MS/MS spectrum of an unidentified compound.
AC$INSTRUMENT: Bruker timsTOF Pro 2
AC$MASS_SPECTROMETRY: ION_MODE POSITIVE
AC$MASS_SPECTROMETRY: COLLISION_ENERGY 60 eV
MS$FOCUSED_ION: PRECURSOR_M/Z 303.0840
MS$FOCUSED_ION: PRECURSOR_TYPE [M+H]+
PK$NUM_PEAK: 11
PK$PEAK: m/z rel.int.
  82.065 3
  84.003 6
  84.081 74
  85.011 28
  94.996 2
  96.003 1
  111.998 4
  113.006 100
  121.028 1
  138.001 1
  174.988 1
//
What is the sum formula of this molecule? C12H18N2O3S2
Annotation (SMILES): CS(=O)(=O)c1ccc(CNC(=O)C2CCCNC2)s1
